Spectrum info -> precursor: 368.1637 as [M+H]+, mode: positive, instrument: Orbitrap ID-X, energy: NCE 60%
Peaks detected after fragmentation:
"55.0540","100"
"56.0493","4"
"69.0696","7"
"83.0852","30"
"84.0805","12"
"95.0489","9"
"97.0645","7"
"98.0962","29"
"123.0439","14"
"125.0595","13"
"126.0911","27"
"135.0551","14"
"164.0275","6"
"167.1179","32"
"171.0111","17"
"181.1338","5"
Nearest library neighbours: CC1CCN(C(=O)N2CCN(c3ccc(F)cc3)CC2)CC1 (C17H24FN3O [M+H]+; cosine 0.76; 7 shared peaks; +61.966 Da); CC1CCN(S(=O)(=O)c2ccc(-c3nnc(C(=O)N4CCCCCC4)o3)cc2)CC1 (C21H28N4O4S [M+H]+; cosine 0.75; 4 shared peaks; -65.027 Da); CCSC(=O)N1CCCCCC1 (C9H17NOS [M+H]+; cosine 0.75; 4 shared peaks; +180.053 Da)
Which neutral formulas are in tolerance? C17H25N3O4S (-0.4 ppm), C12H25F4N3O3S (+3.1 ppm), C14H23F6NO3 (-4.9 ppm); 39 CHNOPSFCl formulas within 5 ppm
Chemical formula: C17H25N3O4S
Fragment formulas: 167.1179 C9H15N2O+, 126.0911 C7H12NO+, 98.0962 C6H12N+, 83.0852 C6H11+, 55.0540 C4H7+
Key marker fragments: 84.0805 = tetrahydropyridinium (piperidine type)
Number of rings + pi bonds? 7
Molecular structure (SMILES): COc1ccc(S(=O)(=O)N2CC(NC(=O)N3CCC(C)CC3)C2)cc1
